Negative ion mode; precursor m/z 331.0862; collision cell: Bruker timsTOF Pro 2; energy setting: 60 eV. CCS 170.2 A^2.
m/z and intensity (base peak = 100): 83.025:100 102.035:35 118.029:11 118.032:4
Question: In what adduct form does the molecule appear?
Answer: [M-H]-
Question: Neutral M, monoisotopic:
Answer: 332.0943
Question: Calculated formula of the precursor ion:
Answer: C15H15N4O3S-
Question: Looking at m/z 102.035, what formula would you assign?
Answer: C7H4N-
Question: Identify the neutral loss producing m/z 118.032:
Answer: C11H7N3O2
Question: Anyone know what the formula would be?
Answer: C15H16N4O3S
Question: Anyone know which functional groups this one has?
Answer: nitrile; sulfonamide; benzene ring
Question: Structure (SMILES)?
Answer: Cc1nc(C2(NS(=O)(=O)c3ccc(C#N)cc3)CCCC2)no1
